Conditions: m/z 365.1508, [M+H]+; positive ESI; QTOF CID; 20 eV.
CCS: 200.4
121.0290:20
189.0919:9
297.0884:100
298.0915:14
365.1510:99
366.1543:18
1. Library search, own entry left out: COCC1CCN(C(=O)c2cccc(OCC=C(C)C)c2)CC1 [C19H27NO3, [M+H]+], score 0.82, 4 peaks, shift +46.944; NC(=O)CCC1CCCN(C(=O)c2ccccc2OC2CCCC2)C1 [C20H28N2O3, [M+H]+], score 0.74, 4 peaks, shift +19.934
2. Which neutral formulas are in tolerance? C19H25FN2S2 (-2.2 ppm), C21H20N2O4 (+3.3 ppm), C16H26FO6P (-4.3 ppm), C17H22FN4O2P (-8.0 ppm), C19H20N6S (-9.6 ppm); 94 CHNOPSFCl formulas within 10 ppm
3. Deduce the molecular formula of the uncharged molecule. C21H20N2O4
4. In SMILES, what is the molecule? CN1C(=O)c2ccc(NC(=O)c3ccc(OC4CCCC4)cc3)cc2C1=O
